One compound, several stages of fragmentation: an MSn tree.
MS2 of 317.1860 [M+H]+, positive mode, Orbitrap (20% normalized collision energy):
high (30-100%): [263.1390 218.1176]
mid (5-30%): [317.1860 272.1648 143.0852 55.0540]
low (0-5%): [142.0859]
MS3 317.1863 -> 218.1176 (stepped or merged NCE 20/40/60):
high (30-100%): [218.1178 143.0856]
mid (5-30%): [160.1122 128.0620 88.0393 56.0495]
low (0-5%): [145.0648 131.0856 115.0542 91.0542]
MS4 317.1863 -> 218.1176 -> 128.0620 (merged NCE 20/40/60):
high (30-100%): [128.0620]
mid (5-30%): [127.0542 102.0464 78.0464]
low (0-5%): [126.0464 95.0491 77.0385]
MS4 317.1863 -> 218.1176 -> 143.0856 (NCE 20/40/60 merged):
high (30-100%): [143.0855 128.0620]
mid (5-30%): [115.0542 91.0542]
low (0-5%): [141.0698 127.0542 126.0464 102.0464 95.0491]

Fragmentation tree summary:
C18H25N2O3+ -(C5H9NO)-> C13H16NO2+ -(C3H8NO2)-> C10H8+
C18H25N2O3+ -(C5H9NO)-> C13H16NO2+ -(C2H5NO2)-> C11H11+
Molecular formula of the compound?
C18H24N2O3
Putative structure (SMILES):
NC(=O)C1(c2ccccc2)CCN(C(=O)COCC2CC2)CC1
What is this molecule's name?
1-[2-(cyclopropylmethoxy)acetyl]-4-phenylpiperidine-4-carboxamide
